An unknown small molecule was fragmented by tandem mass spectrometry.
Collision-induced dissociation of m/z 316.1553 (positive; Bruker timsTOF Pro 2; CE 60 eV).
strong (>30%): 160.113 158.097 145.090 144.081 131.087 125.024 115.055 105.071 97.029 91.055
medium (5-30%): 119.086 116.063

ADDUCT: [M+H]+
FORMULA: C18H21NO4
SMILES: Cc1ccc(C2CN(Cc3cc(=O)c(O)co3)CCO2)c(C)c1
NAME: 2-{[2-(2,4-dimethylphenyl)morpholin-4-yl]methyl}-5-hydroxy-4H-pyran-4-one
